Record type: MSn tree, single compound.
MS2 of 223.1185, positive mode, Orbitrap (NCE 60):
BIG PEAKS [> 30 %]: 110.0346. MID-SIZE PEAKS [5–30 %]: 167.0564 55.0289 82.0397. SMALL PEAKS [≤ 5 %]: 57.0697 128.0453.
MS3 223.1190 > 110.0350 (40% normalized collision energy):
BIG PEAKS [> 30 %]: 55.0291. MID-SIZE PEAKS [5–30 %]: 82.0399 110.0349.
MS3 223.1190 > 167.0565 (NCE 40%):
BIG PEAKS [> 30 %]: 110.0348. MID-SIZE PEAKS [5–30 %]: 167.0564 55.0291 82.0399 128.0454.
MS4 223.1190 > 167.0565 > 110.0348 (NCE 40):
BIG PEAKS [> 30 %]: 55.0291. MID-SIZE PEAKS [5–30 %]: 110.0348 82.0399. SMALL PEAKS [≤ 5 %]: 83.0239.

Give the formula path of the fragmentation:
C10H15N4O2+ -(C4H8)-> C6H7N4O2+ -(C2H3NO)-> C4H4N3O+
Question: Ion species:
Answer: [M+H]+
Question: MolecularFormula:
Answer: C10H14N4O2
Question: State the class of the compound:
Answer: Imidazopyrimidines / Purines and purine derivatives
Question: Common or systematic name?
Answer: 3-Isobutyl-1-methylxanthine
Question: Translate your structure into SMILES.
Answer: CC(C)Cn1c(=O)n(C)c(=O)c2[nH]cnc21
